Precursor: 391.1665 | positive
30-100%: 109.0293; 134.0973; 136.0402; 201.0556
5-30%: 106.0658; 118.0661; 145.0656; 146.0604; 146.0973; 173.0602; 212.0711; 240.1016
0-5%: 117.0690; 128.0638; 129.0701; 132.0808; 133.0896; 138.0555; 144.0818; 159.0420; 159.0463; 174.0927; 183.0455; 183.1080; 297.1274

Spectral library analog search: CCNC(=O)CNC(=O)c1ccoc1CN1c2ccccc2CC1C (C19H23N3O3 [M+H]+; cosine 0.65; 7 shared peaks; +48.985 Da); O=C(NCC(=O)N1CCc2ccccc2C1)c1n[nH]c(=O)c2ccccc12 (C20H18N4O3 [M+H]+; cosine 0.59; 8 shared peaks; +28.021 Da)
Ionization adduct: [M+H]+
What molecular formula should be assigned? C23H22N2O4
Resolved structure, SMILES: O=C(NCC(=O)N1CCCc2ccccc21)c1occc1COc1ccccc1
Name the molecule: N-[2-oxo-2-(1,2,3,4-tetrahydroquinolin-1-yl)ethyl]-3-(phenoxymethyl)furan-2-carboxamide
Which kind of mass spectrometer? Bruker timsTOF Pro 2
Energy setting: 40 eV
CCS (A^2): 196.8
